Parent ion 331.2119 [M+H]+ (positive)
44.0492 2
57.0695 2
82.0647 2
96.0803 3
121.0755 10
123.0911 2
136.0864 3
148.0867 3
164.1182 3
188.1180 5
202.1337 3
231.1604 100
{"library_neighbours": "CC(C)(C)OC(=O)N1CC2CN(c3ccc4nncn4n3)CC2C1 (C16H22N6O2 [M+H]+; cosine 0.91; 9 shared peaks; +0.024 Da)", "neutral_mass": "330.2056", "formula": "C18H26N4O2", "fragments": "231.1604 C13H19N4+, 188.1180 C11H14N3+, 136.0864 C7H10N3+, 121.0755 C7H9N2+, 96.0803 C6H10N+", "smiles": "CC(C)(C)OC(=O)N1CC2CN(c3cc4c(nn3)CCC4)CC2C1", "instrument": "Orbitrap ID-X", "collision_energy": "NCE 60%"}
